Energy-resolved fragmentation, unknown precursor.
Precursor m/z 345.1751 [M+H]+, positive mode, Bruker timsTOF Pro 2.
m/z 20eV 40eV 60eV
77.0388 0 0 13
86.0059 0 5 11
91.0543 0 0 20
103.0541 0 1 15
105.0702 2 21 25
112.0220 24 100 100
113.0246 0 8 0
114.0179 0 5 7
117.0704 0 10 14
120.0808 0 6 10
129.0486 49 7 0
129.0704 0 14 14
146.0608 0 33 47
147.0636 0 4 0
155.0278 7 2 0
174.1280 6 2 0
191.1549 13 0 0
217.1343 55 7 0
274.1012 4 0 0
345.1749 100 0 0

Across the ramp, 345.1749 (C18H25N4OS+) is the base peak at the low end and 112.0220 (C5H6NS+) at the high end.
fragments: 217.1343 C13H17N2O+, 191.1549 C12H19N2+, 146.0608 C9H8NO+, 129.0704 C10H9+, 129.0486 C5H9N2S+, 120.0808 C8H10N+, 117.0704 C9H9+, 112.0220 C5H6NS+
formula: C18H24N4OS
smiles: CC(NC(=O)NCc1cccc(CN2CCCC2)c1)c1nccs1
name: 1-({3-[(pyrrolidin-1-yl)methyl]phenyl}methyl)-3-[1-(1,3-thiazol-2-yl)ethyl]urea
